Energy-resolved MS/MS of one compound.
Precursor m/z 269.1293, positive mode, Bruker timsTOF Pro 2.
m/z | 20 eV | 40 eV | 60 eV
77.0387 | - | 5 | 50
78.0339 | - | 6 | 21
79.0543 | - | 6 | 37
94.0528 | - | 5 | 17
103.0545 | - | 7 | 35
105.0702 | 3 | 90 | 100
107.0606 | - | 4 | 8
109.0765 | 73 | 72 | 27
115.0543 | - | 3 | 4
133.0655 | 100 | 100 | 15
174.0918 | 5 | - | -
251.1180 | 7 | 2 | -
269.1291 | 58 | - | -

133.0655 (C9H9O+) dominates at low energy and 105.0702 (C8H9+) at high energy.
{"adduct": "[M+H]+", "fragments": "133.0655 C9H9O+, 109.0765 C6H9N2+, 105.0702 C8H9+, 103.0545 C8H7+, 94.0528 C5H6N2+, 79.0543 C6H7+, 78.0339 C5H4N+, 77.0387 C6H5+", "formula": "C16H16N2O2", "smiles": "CN(C(=O)C1CCOc2ccccc21)c1ccccn1"}
